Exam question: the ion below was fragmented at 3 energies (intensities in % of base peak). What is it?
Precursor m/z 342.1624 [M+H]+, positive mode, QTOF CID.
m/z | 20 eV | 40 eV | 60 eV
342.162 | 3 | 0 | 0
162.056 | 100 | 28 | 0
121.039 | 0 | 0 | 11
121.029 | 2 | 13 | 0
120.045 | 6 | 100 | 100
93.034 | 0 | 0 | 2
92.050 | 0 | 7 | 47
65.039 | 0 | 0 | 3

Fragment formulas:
162.056 C9H8NO2+
What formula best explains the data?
C19H20FN3O2
Inferred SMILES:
CC(=O)Nc1ccc(C(=O)N2CCN(c3ccccc3F)CC2)cc1
Exam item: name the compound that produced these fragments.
N-{4-[4-(2-fluorophenyl)piperazine-1-carbonyl]phenyl}acetamide
